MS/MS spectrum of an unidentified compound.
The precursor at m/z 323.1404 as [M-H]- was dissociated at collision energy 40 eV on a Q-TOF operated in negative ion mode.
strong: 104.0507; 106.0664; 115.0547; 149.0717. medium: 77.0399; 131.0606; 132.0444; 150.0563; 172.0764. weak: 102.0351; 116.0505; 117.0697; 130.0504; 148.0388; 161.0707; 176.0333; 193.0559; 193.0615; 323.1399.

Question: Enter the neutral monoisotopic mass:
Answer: 324.1474
Question: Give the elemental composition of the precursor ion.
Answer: C19H19N2O3-
Question: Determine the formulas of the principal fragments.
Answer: 149.0717 C8H9N2O-; 115.0547 C9H7-; 106.0664 C7H8N-; 104.0507 C7H6N-; 77.0399 C6H5-
Question: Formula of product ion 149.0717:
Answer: C8H9N2O-
Question: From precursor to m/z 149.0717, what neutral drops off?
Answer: C11H10O2
Question: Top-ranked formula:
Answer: C19H20N2O3
Question: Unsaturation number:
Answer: 11
Question: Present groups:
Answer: carboxylic acid, urea, benzene ring
Question: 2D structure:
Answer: O=C(NCc1cccc(C(=O)O)c1)NCC1CCc2ccccc21
